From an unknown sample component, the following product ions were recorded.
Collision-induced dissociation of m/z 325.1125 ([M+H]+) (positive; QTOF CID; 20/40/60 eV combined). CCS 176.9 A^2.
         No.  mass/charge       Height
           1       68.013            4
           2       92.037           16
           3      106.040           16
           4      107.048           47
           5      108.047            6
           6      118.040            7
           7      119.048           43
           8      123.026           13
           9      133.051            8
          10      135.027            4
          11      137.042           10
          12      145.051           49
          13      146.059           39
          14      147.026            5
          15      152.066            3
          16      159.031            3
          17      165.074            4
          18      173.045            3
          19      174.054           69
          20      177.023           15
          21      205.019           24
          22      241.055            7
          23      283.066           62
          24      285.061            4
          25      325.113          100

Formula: C17H16N4OS
Smiles: CC(C)c1ccc(SCc2cc(O)n3ncc(C#N)c3n2)cc1
